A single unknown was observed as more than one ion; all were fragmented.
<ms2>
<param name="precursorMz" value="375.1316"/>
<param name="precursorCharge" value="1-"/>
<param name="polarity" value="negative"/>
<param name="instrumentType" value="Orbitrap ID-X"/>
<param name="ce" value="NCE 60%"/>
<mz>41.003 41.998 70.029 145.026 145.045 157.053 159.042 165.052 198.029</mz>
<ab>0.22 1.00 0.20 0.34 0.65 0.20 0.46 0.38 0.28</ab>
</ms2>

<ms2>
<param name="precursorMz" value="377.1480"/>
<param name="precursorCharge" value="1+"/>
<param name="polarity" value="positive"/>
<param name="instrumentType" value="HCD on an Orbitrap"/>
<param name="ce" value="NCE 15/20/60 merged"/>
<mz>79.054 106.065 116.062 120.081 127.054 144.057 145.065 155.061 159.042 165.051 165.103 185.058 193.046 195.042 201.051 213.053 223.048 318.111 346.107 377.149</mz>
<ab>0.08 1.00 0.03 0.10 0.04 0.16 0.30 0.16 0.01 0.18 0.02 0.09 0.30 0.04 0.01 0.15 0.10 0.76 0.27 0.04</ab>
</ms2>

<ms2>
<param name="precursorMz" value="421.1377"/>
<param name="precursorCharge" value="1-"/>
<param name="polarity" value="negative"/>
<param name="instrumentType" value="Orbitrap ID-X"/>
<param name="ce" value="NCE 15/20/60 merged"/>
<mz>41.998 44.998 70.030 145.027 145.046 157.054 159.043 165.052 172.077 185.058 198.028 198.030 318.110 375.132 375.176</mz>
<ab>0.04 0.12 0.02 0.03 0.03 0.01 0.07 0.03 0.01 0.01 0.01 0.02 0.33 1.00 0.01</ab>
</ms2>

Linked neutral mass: 376.1389 from 375.1316 as [M-H]-, 376.1407 from 377.1480 as [M+H]+, 376.1395 from 421.1377 as [M+HCOO]-
Q: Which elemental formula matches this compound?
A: C20H19F3N2O2
Q: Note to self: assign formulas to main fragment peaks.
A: from the [M+HCOO]- precursor, 375.132 C20H18F3N2O2-; 159.043 C8H6F3-; 41.998 CNO-
Q: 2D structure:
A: FC(F)(F)c1ccc(C2CC2C(=O)NC(C(=O)NC)c2ccccc2)cc1
